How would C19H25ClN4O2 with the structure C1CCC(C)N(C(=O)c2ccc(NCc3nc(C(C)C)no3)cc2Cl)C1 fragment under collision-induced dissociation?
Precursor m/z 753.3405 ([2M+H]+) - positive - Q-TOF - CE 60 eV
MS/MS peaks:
+++, above 30% of base peak	265.111
++, 5-30%	126.092,278.070
